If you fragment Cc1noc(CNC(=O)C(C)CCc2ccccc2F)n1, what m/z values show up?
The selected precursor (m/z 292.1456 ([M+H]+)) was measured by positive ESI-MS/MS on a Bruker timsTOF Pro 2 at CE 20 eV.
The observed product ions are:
ABUNDANT | 109.046 [C7H6F+] 151.092 [C10H12F+]
LESS ABUNDANT | 179.088 [C11H12FO+]
LOW ABUNDANCE | 114.067 [C4H8N3O+]
